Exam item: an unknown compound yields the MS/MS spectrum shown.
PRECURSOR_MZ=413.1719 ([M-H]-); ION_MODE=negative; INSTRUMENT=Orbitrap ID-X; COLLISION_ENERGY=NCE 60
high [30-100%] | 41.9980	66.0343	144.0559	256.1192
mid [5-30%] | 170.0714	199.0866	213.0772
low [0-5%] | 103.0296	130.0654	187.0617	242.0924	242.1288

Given [M-H]-, one obtains M = 413.1719 + 1.0073 = 414.1792 Da.
With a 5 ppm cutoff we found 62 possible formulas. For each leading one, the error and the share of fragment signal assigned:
C15H26N8O4S -1.4 ppm, 100%
C16H27N6O5P +2.7 ppm, 100%
C23H22N6O2 -3.0 ppm, 100%
Coverage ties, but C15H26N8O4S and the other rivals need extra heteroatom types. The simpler C23H22N6O2 is right (-3.0 ppm; RDBE 16).
Explained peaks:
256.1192 C13H14N5O-, loss of C10H7NO
242.1288 C14H16N3O-, loss of C9H5N3O
213.0772 C11H9N4O-, loss of C12H12N2O
199.0866 C12H11N2O-, loss of C11H10N4O
144.0559 C8H6N3-, loss of C15H15N3O2
66.0343 C4H4N-, loss of C19H17N5O2
41.9980 CNO-, loss of C22H21N5O; cyanate
Proposed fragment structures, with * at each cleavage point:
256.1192 *N1CCN(C(=O)c2cc(-c3ccncc3)n[nH]2)CC1
242.1288 *N1CCN(C(=O)Cc2c[nH]c3ccccc23)CC1
144.0559 *c1cc(-c2ccncc2)n[nH]1
Solution: 2-(1H-INDOL-3-YL)-1-{4-[5-(PYRIDIN-4-YL)-1H-PYRAZOLE-3-CARBONYL]PIPERAZIN-1-YL}ETHAN-1-ONE (C23H22N6O2), SMILES O=C(Cc1c[nH]c2ccccc12)N1CCN(C(=O)c2cc(-c3ccncc3)n[nH]2)CC1.
